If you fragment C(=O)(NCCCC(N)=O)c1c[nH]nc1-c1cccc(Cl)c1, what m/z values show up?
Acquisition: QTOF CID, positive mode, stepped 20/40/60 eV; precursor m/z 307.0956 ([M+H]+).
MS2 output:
<mz>86.0608 103.0874 111.0001 149.0153 150.0111 178.0059 205.0170</mz>
<intensity>17 9 8 4 10 16 100</intensity>
